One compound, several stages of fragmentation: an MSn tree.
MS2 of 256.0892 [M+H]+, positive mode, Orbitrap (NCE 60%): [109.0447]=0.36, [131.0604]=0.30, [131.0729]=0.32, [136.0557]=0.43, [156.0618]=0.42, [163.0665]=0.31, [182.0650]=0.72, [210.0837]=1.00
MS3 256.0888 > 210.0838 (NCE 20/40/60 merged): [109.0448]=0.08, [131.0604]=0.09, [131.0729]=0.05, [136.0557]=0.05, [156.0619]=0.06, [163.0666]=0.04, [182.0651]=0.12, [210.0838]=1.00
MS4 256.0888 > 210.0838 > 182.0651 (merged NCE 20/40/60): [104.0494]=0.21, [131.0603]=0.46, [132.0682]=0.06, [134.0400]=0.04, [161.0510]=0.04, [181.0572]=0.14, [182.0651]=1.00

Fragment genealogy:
C11H12F2N3O2+ -(CH2O2)-> C10H10F2N3+ -(CH2N)-> C9H8F2N2+
Question: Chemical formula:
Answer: C11H11F2N3O2
Question: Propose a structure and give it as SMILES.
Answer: c12nc(C)cc(C(F)F)c1c(C)nn2CC(=O)O
